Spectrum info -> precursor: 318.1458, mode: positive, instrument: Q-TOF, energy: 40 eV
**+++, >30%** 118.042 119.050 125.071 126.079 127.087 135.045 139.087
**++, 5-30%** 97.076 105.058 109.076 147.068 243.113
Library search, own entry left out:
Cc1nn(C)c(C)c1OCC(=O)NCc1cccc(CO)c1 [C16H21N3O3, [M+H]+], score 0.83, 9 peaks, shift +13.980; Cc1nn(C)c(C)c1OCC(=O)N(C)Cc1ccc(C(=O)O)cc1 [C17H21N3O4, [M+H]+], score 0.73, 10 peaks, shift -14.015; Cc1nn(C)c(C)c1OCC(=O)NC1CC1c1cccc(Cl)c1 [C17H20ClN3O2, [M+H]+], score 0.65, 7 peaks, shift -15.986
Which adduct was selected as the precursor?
[M+H]+
Possible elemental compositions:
C9H19N9O2S (+0.9 ppm), C8H21ClFN7O3 (+2.1 ppm), C16H19N3O4 (+3.1 ppm); 42 CHNOPSFCl formulas within 10 ppm
Elemental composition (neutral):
C16H19N3O4
For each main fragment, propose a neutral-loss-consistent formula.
135.045 C8H7O2+; 125.071 C6H9N2O+; 119.050 C8H7O+
Deduced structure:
Cc1nn(C)c(C)c1OCC(=O)NCc1cccc(C(=O)O)c1
